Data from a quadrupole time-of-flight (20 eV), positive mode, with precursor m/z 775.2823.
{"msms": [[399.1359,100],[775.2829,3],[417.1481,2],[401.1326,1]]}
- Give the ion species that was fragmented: [2M+Na]+
- Molecule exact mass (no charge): 376.1457
- Anyone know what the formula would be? C19H24N2O4S
